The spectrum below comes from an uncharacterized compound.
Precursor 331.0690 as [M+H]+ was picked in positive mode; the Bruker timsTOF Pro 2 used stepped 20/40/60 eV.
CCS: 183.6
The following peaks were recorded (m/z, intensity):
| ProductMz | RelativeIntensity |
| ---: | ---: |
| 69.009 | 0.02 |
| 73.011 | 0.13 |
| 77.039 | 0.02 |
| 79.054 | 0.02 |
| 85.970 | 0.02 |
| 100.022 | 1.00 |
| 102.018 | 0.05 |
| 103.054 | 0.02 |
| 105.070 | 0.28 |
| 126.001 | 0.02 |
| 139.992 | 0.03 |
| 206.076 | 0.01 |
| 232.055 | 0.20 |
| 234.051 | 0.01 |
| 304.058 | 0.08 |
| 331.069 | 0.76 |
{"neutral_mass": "330.0609", "precursor_ion": "C15H15N4OS2+", "fragments": "232.055 C11H10N3OS+, 139.992 C4H2N3OS+, 105.070 C8H9+, 100.022 C4H6NS+", "formula": "C15H14N4OS2", "rdbe": "11", "groups": "amide, benzene ring, thiazole", "smiles": "Cc1ccc(Cc2nnc(NC(=O)c3scnc3C)s2)cc1"}
